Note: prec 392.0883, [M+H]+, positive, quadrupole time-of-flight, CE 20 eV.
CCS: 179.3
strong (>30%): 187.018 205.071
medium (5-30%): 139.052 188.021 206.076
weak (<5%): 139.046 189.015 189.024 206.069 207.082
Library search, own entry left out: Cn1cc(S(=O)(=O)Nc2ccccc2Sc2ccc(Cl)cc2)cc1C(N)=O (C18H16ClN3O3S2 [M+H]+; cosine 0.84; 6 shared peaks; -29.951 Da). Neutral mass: 391.0802. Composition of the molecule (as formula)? C18H15F2N3O3S. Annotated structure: Cn1cc(S(=O)(=O)Nc2ccc(F)cc2-c2ccc(F)cc2)cc1C(N)=O.
